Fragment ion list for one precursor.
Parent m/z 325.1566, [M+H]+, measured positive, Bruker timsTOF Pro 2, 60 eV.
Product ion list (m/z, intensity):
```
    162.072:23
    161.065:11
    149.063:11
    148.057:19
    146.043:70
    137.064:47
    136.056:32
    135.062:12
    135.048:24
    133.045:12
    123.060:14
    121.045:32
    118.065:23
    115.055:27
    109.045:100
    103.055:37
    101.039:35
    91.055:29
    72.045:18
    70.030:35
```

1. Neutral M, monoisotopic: 324.1485
2. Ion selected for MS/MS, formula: C16H22FN2O4+
3. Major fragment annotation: 137.064 C8H8FN+; 136.056 C8H7FN+; 135.048 C8H6FN+; 121.045 C8H6F+; 118.065 C8H8N+; 115.055 C9H7+; 109.045 C7H6F+; 70.030 C3H4NO+
4. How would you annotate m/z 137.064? C8H8FN+
5. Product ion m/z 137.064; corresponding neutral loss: C8H14NO4
6. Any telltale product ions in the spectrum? 109.045 = fluorobenzyl
7. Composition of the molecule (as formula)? C16H21FN2O4
8. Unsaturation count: 7
9. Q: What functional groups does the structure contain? methoxy, urea, benzene ring, morpholine, aryl fluoride
10. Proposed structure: COC1COCC1NC(=O)N1CCOC(c2ccc(F)cc2)C1
